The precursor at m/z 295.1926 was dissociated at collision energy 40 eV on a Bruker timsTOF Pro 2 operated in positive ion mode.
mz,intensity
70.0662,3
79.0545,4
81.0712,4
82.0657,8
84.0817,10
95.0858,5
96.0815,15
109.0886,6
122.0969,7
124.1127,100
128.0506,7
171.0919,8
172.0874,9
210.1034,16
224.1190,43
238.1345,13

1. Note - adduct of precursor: [M+H]+
2. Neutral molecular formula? C18H22N4
3. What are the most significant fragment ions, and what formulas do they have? 224.1190 C14H14N3+; 210.1034 C13H12N3+; 124.1127 C8H14N+
4. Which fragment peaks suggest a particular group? 84.0817 = tetrahydropyridinium (piperidine type)
5. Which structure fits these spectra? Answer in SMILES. c1ccc(-c2cc(NC3CCN(C4CC4)CC3)ncn2)cc1
